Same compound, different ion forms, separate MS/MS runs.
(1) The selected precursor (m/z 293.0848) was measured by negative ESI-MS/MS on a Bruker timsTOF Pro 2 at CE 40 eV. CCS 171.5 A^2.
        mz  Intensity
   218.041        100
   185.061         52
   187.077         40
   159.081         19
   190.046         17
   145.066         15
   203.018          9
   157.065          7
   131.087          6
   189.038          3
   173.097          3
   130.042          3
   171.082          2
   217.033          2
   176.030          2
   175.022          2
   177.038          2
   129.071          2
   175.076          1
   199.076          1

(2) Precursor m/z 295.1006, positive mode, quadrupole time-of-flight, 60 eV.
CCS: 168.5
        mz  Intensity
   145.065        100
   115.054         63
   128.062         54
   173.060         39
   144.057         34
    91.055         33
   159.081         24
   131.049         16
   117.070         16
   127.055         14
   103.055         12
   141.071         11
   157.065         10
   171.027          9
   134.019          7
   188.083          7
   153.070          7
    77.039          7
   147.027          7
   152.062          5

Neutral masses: 294.0921 from 293.0848 as [M-H]-; 294.0933 from 295.1006 as [M+H]+.
Formula	C15H18O4S
Fragments	from the [M+H]+ precursor, 173.060 C11H9O2+; 145.065 C10H9O+; 144.057 C10H8O+; 128.062 C10H8+; 115.054 C9H7+
Smiles	CCc1ccc2c(CSCC(O)CO)cc(=O)oc2c1
